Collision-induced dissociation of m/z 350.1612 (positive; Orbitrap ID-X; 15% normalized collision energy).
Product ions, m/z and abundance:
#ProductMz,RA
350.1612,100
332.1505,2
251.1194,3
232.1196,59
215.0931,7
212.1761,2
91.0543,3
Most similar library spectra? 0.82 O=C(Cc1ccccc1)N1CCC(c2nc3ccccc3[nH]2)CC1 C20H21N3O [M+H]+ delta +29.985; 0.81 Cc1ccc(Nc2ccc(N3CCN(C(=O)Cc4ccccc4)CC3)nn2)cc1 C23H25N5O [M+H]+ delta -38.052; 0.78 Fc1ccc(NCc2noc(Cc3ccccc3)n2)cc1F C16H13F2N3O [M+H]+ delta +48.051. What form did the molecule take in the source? [M+H]+. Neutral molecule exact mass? 349.1539. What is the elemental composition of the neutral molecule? C19H19N5O2. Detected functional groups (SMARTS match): amide; benzene ring; piperidine. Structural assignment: O=C(Cc1ccccc1)N1CCCC(c2nc(-c3cnccn3)no2)C1.
